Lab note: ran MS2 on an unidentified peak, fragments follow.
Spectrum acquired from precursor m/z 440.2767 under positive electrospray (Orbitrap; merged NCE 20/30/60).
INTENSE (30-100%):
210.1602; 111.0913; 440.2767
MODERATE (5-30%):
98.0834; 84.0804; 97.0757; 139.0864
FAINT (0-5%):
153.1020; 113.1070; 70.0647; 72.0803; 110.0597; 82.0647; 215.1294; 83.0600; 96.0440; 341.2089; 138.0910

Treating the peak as [M+H]+ leaves a neutral of 440.2767 - 1.0073 = 439.2694 Da.
32 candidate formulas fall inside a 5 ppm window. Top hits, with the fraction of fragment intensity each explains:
C23H33N7O2 -0.3 ppm, 100%
C22H37N3O6 +2.7 ppm, 99%
C20H34FN7O3 -2.9 ppm, 100%
C21H38N5O3P -4.1 ppm, 100%
Parsimony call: C23H33N7O2 (-0.3 ppm, RDBE 11) beats C20H34FN7O3, which covers the fragments equally but needs more heteroatom kinds.
Fragment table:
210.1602 C11H20N3O+, loss of C12H14N4O
153.1020 C8H13N2O+, loss of C15H21N5O
139.0864 C7H11N2O+, loss of C16H23N5O
111.0913 C6H11N2+, loss of C17H23N5O2
98.0834 C5H10N2+, loss of C18H24N5O2
97.0757 C5H9N2+, loss of C18H25N5O2
84.0804 C5H10N+, loss of C18H24N6O2; tetrahydropyridinium (piperidine type)
Fragment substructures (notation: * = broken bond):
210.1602 *CN1CCN(CC(=O)N2CCCC2)CC1
111.0913 *CN1CCN(C*)CC1
84.0804 *N1CCCCC1
Compound: O=C(CN1CCN(Cc2nc(-c3ccc(N4CCCCC4)nc3)no2)CC1)N1CCCC1; Formula: C23H33N7O2
